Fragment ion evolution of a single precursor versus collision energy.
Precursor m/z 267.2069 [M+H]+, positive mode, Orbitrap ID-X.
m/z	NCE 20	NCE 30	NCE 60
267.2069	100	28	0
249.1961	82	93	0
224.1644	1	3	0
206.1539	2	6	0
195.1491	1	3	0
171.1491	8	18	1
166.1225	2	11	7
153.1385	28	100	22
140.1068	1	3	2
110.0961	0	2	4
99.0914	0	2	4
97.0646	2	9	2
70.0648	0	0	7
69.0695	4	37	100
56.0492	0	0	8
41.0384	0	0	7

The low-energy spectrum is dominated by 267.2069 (C15H27N2O2+), the high-energy spectrum by 69.0695 (C5H9+).
1. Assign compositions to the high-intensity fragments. 249.1961 C15H25N2O+, 171.1491 C9H19N2O+, 166.1225 C10H16NO+, 153.1385 C9H17N2+, 69.0695 C5H9+
2. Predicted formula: C15H26N2O2
3. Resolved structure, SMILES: O=C(C1CCCC1)N1CCN(CC(O)C2CC2)CC1
